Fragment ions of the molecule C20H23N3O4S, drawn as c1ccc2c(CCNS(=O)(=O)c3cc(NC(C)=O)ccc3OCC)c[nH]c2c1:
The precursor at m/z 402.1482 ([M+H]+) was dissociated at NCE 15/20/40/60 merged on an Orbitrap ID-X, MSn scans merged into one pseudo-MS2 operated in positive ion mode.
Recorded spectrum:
63.023 0.025
65.039 0.029
77.038 0.035 <C6H5+>
89.039 0.050 <C7H5+>
91.054 0.138 <C7H7+>
115.054 0.214 <C9H7+>
116.062 0.024
117.057 0.107 <C8H7N+>
117.070 0.162
143.073 0.149 <C10H9N+>
144.081 1.000 <C10H10N+>
145.065 0.037
